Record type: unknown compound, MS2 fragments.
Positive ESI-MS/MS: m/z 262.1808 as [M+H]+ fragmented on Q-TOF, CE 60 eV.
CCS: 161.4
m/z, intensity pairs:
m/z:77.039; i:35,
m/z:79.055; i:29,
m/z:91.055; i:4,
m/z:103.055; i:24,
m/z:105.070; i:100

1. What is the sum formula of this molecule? C16H23NO2
2. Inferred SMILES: Cc1ccc(C(C)CN2CCCC(C(=O)O)C2)cc1
3. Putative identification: (3R)-1-[2-(4-methylphenyl)propyl]piperidine-3-carboxylic acid
